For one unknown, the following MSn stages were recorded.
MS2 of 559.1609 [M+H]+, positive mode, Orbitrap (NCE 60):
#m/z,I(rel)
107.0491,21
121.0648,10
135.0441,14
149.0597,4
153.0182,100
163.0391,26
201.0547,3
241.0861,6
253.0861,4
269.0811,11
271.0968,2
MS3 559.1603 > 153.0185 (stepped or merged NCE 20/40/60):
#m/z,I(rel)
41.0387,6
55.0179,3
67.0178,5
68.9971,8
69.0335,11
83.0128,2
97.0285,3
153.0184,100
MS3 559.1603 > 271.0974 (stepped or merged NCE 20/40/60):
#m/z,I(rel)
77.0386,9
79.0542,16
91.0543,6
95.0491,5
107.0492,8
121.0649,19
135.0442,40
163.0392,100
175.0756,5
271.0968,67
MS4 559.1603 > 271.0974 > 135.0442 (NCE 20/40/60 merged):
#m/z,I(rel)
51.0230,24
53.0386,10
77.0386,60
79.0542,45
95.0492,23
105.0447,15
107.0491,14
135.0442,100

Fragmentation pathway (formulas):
C31H27O10+ -(C24H22O6)-> C7H5O4+
C31H27O10+ -(C15H12O6)-> C16H15O4+ -(C8H8O2)-> C8H7O2+
{"formula": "C31H26O10", "class": "Phenylpropanoids and polyketides > Isoflavonoids > Pyranoisoflavonoids", "smiles": "C1(O)Cc2c(cc(O)c(C3C(=O)c4c(O)cc(O)cc4OC3c3ccc(OC)cc3)c2O)OC1c1ccc(O)cc1"}
